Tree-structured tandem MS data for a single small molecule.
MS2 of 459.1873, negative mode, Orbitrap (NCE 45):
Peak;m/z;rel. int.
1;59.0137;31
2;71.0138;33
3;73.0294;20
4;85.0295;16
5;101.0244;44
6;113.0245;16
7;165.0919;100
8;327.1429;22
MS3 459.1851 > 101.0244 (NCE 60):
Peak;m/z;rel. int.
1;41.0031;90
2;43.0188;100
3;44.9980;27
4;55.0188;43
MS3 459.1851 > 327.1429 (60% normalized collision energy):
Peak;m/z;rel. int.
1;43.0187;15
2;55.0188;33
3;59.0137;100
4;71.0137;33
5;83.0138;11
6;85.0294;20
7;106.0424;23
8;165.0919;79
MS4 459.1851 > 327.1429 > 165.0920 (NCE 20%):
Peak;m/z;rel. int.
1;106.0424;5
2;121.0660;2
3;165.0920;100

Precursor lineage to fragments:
C21H31O11- -(C17H26O8)-> C4H5O3-
C21H31O11- -(C5H8O4)-> C16H23O7- -(C6H10O5)-> C10H13O2-
Adduct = [M-H]-
Formula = C21H32O11
Class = Fatty acyl glycosides
Smiles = CC(CCc1ccc(O)cc1)OC1OC(COC2OCC(O)(CO)C2O)C(O)C(O)C1O
Reported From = Parthenocissus tricuspidata, Betula pubescens, Betula platyphylla and 3 more
